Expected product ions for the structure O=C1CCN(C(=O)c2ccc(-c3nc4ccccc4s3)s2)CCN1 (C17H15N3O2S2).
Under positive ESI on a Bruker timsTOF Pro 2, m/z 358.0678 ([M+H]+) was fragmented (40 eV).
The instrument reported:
mass=215.994, height=35 (C11H6NS2+); mass=217.990, height=3; mass=243.989, height=100 (C12H6NOS2+); mass=245.985, height=11; mass=287.030, height=3 (C14H11N2OS2+)
